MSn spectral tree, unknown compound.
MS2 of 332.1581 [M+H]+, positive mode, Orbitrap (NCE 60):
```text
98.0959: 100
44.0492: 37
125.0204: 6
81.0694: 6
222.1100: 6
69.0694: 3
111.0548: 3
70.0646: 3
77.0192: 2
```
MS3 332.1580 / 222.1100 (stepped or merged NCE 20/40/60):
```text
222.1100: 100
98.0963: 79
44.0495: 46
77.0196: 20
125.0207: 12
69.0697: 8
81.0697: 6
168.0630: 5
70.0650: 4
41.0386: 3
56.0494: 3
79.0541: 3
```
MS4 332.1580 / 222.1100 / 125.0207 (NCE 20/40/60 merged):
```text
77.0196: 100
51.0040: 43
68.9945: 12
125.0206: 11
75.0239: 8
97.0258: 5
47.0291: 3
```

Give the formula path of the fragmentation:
C15H21F3N3O2+, minus C5H6N2O gives C10H15F3NO+, minus C6H11N gives C4H4F3O+
{"formula": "C15H20F3N3O2", "smiles": "Cc1cnc(OCC2CCCN(C(=O)CCC(F)(F)F)C2)nc1"}
